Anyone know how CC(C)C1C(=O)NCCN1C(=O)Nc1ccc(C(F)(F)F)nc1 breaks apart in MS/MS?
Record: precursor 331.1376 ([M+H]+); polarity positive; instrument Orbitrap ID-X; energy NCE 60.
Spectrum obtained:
#m/z (Th),intensity [%],assignment
42.0337,4,C2H4N+
44.0493,34,C2H6N+
55.0540,11,C4H7+
70.0284,6,C3H4NO+
72.0441,3,C3H6NO+
72.0804,52,C4H10N+
87.0550,6,C3H7N2O+
98.0961,21,C6H12N+
115.1227,9,C6H15N2+
137.0345,4,C6H5N2O2+
141.0258,4,C6H3F2N2+
169.0209,13,C7H3F2N2O+
187.0315,100,
189.0272,36,C7H4F3N2O+
232.0694,4,C9H9F3N3O+
